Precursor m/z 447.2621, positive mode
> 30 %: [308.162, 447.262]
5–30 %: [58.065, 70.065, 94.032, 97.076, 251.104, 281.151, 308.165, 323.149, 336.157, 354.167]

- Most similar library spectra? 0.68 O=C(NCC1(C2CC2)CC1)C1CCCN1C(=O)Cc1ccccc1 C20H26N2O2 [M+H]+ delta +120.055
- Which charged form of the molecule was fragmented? [M+H]+
- Formulas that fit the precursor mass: C24H30N8O (+1.3 ppm), C21H31FN8O2 (-1.3 ppm), C18H37F3N4O3S (+2.2 ppm), C19H39FO10 (+4.7 ppm); 52 CHNOPSFCl formulas within 5 ppm
- What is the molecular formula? C24H30N8O
- Lost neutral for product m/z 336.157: C7H13N
- Assign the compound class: Organoheterocyclic compounds > Diazinanes > Piperazines
- Resolved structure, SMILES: c12nc(Nc3ccc(N4CCN(C)CC4)cn3)ncc1cc1n2C2(CCCCC2)CNC1=O
- Putative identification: Trilaciclib
- Instrument: Orbitrap ID-X
- Energy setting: NCE 20/60 merged
